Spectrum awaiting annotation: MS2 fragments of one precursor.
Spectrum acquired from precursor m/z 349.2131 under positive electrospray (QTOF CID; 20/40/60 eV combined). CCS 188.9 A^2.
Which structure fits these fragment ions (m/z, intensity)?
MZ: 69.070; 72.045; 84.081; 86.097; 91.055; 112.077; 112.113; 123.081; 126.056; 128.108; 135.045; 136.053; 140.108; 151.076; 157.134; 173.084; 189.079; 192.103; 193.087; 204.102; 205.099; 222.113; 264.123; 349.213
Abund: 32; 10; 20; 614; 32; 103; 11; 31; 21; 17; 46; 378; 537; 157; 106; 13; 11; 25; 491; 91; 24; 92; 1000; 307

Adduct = [M+H]+
Neutral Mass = 348.2049
Precursor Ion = C19H29N2O4+
Fragments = 264.123 C14H18NO4+; 193.087 C11H13O3+; 140.108 C8H14NO+; 136.053 C8H8O2+; 86.097 C5H12N+
Neutral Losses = C5H11N (piperidine) to 264.123
Formula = C19H28N2O4
Rdbe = 7
Groups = amide, methoxy, benzene ring, piperidine
Smiles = COc1cc(C)ccc1OCCC(=O)NCCC(=O)N1CCCCC1
